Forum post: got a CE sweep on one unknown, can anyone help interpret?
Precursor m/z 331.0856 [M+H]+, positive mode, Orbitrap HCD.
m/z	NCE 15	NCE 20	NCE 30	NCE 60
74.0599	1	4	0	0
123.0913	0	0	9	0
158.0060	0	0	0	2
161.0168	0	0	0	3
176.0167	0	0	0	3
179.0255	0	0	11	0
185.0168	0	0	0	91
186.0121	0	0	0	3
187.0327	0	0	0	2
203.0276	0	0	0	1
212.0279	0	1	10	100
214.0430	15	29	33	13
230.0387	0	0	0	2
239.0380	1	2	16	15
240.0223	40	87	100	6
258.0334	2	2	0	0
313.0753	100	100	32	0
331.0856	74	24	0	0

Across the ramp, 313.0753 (C15H13N4O2S+) is the base peak at the low end and 212.0279 (C11H6N3S+) at the high end.
Q: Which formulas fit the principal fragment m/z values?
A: 313.0753 C15H13N4O2S+, 240.0223 C12H6N3OS+, 239.0380 C12H7N4S+, 214.0430 C11H8N3S+, 212.0279 C11H6N3S+
Q: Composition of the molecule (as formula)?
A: C15H14N4O3S
Q: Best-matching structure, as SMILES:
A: O=C(NC(CO)CO)c1nccnc1-c1nc2ccccc2s1
